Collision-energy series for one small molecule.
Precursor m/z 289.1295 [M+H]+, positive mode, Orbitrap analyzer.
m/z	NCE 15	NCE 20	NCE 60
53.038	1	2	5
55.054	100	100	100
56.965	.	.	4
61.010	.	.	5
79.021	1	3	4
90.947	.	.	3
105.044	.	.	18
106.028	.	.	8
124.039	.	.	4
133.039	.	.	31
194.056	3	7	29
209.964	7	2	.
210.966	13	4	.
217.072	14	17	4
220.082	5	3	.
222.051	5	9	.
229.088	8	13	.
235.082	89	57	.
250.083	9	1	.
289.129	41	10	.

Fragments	235.082 C10H11N4O3+; 217.072 C10H9N4O2+; 55.054 C4H7+
Formula	C14H16N4O3
Smiles	CN(CC1CC1)C(=O)c1ccc2c(=O)[nH]c(=O)n(C)c2n1
